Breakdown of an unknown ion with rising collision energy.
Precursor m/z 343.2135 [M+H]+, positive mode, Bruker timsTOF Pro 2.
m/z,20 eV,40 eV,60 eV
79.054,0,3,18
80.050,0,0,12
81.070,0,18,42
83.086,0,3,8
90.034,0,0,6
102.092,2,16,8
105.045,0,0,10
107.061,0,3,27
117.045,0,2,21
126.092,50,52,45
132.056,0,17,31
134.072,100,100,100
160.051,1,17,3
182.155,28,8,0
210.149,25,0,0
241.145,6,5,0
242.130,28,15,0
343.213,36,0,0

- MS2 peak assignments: 242.130 C14H16N3O+, 210.149 C12H20NO2+, 182.155 C11H20NO+, 160.051 C8H6N3O+, 134.072 C7H8N3+, 132.056 C7H6N3+, 126.092 C7H12NO+, 117.045 C7H5N2+
- So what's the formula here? C19H26N4O2
- Identify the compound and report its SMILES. CC(C)(C)C(=O)NC1CCC(C(=O)Nc2ccc3c[nH]nc3c2)CC1
- What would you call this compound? 4-(2,2-dimethylpropanamido)-N-(2H-indazol-6-yl)cyclohexane-1-carboxamide
